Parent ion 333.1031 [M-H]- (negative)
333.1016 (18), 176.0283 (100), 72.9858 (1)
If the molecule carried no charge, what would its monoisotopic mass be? 334.1100. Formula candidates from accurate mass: C10H21F2N2O6P (-0.5 ppm), C15H18N4O3S (+1.2 ppm), C11H20ClN6O2P (+8.9 ppm), C18H20FO3P (-9.1 ppm); 77 CHNOPSFCl formulas within 10 ppm. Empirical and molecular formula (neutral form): C15H18N4O3S. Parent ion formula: C15H17N4O3S-. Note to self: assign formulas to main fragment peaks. 176.0283 C8H6N3S-. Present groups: alcohol, urea, benzene ring. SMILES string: O=C(NCC1(O)CCOCC1)Nc1nnc(-c2ccccc2)s1. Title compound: 1-[(4-hydroxyoxan-4-yl)methyl]-3-(5-phenyl-1,3,4-thiadiazol-2-yl)urea. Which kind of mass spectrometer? Bruker timsTOF Pro 2. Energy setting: 20/40/60 eV combined. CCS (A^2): 192.8.
